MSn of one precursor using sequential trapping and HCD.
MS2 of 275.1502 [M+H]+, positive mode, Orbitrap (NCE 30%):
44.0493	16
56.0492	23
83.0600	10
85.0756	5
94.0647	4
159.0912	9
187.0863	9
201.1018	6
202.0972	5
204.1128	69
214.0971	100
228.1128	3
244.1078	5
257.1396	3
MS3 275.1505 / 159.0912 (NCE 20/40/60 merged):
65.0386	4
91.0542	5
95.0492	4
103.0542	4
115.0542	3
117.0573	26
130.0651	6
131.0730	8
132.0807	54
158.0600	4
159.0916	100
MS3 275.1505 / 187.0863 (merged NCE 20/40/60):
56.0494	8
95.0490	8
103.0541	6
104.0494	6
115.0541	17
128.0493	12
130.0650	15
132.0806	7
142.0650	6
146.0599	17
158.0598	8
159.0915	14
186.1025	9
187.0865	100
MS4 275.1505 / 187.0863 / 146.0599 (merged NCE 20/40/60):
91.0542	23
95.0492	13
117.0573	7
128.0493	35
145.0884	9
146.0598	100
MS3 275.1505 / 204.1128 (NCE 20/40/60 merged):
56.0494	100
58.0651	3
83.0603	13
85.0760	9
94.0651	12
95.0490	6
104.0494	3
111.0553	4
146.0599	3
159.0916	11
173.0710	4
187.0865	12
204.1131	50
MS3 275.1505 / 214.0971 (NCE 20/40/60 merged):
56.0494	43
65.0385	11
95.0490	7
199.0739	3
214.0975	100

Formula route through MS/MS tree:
C14H19N4O2+, minus C4H8N2O2 gives C10H11N2+
C14H19N4O2+, minus C3H8N2O gives C11H11N2O+, minus C2H3N gives C9H8NO+
C14H19N4O2+, minus C3H5NO gives C11H14N3O+
C14H19N4O2+, minus C2H7NO gives C12H12N3O+
{"formula": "C14H18N4O2", "smiles": "CNCC(=O)Nc1c(C)n(C)n(-c2ccccc2)c1=O"}
